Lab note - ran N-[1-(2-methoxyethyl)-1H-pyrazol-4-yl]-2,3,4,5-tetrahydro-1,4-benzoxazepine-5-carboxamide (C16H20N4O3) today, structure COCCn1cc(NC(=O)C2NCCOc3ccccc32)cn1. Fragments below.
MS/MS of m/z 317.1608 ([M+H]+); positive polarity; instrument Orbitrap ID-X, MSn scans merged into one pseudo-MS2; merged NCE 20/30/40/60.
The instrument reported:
high (30-100%): 148.0755
mid (5-30%): 95.0491, 131.0491, 91.0541, 103.0541, 77.0385
low (0-5%): 121.0647, 120.0443, 65.0385, 317.1602, 54.0338, 93.0698
